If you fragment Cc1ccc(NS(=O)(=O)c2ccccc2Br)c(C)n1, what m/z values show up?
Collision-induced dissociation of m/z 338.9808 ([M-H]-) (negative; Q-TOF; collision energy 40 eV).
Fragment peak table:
1) 338.9756;0.04
2) 259.0548;0.03
3) 218.9127;0.06
4) 195.0930;0.29
5) 142.8809;0.20
6) 121.0756;0.08
7) 120.0696;0.05
8) 78.9181;1.00
CCS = 175.4
